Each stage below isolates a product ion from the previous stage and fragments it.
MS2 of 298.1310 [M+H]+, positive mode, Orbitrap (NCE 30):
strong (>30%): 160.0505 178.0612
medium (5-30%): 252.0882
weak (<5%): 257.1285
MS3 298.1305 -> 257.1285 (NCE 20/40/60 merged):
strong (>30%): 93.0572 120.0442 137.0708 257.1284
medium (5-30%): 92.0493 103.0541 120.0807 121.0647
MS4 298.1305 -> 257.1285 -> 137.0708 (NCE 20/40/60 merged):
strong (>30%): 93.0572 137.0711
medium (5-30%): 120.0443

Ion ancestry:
C15H16N5O2+ -(C2HO)-> C13H15N5O+ -(C6H6N3)-> C7H9N2O+
- what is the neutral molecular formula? C15H15N5O2
- What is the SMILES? N(C(=O)c1cnn2ccc(C)nc12)c1cccnc1OCC
